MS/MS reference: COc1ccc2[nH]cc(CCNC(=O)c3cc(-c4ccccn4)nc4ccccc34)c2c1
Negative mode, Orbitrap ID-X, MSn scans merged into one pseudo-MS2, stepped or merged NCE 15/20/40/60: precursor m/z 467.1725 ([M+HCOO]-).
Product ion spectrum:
41.9983 , 85.1 CNO-
44.9976 , 12.7
144.0454 , 11.2 C9H6NO-
205.0768 , 39.7 C14H9N2-
215.0824 , 8.7 C12H11N2O2-
248.0826 , 31.0 C15H10N3O-
261.0904 , 10.9
421.1668 , 100.0 C26H21N4O2-
